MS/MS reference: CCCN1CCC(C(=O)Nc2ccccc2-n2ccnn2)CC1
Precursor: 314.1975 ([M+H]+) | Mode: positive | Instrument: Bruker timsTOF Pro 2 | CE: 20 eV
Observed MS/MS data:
- moz = 154.1231 | h = 1000
- moz = 314.1978 | h = 902
- moz = 126.1279 | h = 199
- moz = 286.1917 | h = 74
- moz = 136.1127 | h = 63
- moz = 133.0764 | h = 54
- moz = 126.0916 | h = 24
- moz = 124.1122 | h = 22
CCS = 173.3
